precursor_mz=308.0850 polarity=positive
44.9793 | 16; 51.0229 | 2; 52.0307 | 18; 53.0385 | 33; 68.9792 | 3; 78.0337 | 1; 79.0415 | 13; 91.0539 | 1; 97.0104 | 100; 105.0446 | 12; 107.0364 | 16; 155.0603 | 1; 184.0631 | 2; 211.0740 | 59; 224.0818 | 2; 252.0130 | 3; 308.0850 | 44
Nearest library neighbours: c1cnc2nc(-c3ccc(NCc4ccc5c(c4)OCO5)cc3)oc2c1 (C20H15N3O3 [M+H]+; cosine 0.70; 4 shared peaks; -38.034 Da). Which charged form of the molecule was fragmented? [M+H]+. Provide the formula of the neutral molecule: C17H13N3OS. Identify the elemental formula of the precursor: C17H14N3OS+. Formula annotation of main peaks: 211.0740 C12H9N3O+; 105.0446 C6H5N2+; 97.0104 C5H5S+; 79.0415 C5H5N+. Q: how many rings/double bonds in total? 13. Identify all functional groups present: aniline nitrogen, benzene ring, pyridine, thiophene. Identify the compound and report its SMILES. c1cncc(-c2nc3cc(NCc4cccs4)ccc3o2)c1. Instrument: Orbitrap ID-X, MSn scans merged into one pseudo-MS2. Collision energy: NCE 20/40/45/60 merged.
